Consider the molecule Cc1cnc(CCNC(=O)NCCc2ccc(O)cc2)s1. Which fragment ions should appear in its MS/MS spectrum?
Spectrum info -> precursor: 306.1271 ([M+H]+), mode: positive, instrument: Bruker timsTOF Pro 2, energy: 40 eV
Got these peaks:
s (30-100%): 126.038, 169.044, 114.038
m (5-30%): 121.065, 73.011, 143.064
CCS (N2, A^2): 165.0
